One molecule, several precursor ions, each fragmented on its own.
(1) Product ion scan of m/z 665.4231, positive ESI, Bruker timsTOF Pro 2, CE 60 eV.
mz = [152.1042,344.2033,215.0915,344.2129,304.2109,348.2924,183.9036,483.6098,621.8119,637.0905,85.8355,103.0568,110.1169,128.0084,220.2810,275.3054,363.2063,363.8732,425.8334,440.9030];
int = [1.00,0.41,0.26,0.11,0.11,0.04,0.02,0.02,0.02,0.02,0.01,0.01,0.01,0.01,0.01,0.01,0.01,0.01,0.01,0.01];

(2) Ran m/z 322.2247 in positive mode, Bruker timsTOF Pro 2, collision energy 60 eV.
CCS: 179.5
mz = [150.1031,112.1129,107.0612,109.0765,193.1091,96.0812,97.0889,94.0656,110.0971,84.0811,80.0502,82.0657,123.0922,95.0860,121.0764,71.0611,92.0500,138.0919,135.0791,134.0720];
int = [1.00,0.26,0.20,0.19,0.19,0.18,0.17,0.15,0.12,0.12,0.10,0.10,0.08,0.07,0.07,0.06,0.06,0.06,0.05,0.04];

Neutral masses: 321.2169 from 665.4231 as [2M+Na]+, 321.2174 from 322.2247 as [M+H]+.
{"formula": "C16H27N5O2", "fragments": "from the [M+H]+ precursor, 193.1091 C9H13N4O+; 150.1031 C8H12N3+; 112.1129 C7H14N+; 109.0765 C6H9N2+; 107.0612 C6H7N2+", "smiles": "N(C)(C)c1nc(C)cc(CNC(=O)N2CCCC2C(C)(C)O)n1"}
